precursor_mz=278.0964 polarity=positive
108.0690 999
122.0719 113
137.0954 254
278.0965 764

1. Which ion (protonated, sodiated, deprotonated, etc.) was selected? [M+H]+
2. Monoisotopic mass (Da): 277.0885
3. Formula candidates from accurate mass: C8H18F2NO5P (+0.2 ppm), C8H18F3N3S2 (-1.1 ppm), C13H15N3O2S (+2.3 ppm); 31 CHNOPSFCl formulas within 10 ppm
4. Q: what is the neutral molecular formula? C13H15N3O2S
5. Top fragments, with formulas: 122.0719 C6H8N3+; 108.0690 C6H8N2+
6. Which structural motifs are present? sulfonamide; benzene ring; pyridine
7. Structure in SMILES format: CN(C)c1ccncc1NS(=O)(=O)c1ccccc1
8. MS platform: Bruker timsTOF Pro 2
9. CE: 20 eV
10. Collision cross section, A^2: 159.2
